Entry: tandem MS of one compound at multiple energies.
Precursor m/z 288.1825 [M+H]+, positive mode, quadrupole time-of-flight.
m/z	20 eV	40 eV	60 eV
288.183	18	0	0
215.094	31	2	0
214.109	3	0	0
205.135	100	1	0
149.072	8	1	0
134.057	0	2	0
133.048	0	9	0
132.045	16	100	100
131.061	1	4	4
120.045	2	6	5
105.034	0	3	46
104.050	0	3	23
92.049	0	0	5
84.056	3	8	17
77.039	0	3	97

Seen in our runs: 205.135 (C12H17N2O+) tops the low-energy scan, 132.045 (C8H6NO+) tops the high-energy scan.
What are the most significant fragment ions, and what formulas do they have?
215.094 C11H11N4O+; 205.135 C12H17N2O+; 132.045 C8H6NO+; 105.034 C7H5O+; 104.050 C7H6N+; 84.056 C3H6N3+; 77.039 C6H5+
What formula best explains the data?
C15H21N5O
SMILES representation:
C(C)(CC)NC(=O)c1ccccc1NCc1nncn1C
